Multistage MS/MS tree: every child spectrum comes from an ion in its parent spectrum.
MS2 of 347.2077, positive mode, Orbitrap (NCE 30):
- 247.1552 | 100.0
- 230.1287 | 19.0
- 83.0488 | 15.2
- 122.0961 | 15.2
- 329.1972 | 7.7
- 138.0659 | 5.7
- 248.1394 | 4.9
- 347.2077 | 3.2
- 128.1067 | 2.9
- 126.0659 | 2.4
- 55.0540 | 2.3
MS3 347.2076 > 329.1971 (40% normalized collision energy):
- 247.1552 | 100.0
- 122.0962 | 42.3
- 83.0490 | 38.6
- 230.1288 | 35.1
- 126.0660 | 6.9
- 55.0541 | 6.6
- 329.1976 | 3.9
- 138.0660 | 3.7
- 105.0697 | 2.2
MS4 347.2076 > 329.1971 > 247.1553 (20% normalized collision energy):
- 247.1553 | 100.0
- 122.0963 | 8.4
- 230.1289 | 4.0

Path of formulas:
C18H27N4O3+ -(H2O)-> C18H25N4O2+ -(C5H6O)-> C13H19N4O+
Adduct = [M+H]+
Formula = C18H26N4O3
Smiles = C(=O)(NC12CC(CNc3nccc(OC)n3)(C1)OC2(C)C)C1CC1C
